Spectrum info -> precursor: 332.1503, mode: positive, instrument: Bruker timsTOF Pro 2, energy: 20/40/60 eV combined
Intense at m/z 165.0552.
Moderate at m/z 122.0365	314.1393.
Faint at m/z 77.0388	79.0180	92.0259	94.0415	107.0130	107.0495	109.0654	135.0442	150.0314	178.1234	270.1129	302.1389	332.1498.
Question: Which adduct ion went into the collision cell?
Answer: [M+H]+
Question: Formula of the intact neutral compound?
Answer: C18H21NO5
Question: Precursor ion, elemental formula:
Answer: C18H22NO5+
Question: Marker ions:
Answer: 135.0442 = methylenedioxybenzyl or methoxybenzoyl; 77.0388 = phenyl
Question: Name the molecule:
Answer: N-[4-ethoxy-3-(hydroxymethyl)phenyl]-2,4-dimethoxybenzamide
Question: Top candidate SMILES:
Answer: CCOc1ccc(NC(=O)c2ccc(OC)cc2OC)cc1CO
